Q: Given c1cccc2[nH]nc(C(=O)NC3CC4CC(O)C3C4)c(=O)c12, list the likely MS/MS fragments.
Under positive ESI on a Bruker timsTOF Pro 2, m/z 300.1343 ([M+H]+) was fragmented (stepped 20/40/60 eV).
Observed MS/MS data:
300.135 = 69%, 282.124 = 100%, 190.061 = 7%, 173.035 = 61%
145.040 = 80%, 117.046 = 18%, 110.097 = 14%, 90.035 = 25%
Ion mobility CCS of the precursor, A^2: 245.0
